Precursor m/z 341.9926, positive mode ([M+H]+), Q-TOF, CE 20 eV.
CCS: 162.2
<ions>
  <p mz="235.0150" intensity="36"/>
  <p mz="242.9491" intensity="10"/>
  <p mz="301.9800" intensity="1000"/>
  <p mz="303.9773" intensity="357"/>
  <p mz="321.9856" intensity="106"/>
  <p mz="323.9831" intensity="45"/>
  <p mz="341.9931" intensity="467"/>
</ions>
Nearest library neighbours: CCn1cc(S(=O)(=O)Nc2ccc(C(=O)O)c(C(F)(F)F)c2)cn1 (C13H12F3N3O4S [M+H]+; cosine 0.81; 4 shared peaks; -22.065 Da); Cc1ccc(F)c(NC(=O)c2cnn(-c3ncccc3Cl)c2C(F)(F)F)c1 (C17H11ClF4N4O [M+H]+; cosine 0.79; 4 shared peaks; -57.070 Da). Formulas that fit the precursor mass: C10H7ClF3N3O3S (+1.3 ppm), C9H7F3N3O4PS (+1.8 ppm), C9H9Cl2F4NO4 (+2.5 ppm); 97 CHNOPSFCl formulas within 10 ppm. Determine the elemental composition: C10H7ClF3N3O3S. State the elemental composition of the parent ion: C10H8ClF3N3O3S+. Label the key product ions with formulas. 321.9856 C10H7ClF2N3O3S+; 301.9800 C10H6ClFN3O3S+. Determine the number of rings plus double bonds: 7. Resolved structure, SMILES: Cc1nc(NS(=O)(=O)c2ccc(Cl)cc2C(F)(F)F)no1.
